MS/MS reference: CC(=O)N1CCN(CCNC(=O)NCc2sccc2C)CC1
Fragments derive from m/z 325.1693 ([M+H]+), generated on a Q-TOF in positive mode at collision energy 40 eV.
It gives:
198.1240 78
156.1134 312
155.0818 128
113.1076 46
113.0711 124
113.0223 48
112.0758 66
111.0265 999
CCS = 179.9
